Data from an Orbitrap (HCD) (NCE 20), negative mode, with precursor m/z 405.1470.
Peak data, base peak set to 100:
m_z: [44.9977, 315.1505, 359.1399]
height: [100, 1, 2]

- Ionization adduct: [M+HCOO]-
- Which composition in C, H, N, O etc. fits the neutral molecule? C19H21FN2O4
- Product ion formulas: 44.9977 CHO2-
- Annotated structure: CC1CCc2c(N3CCC(O)CC3)c(F)cc3c(=O)c(C(=O)O)cn1c23
- Which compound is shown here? nadifloxacin
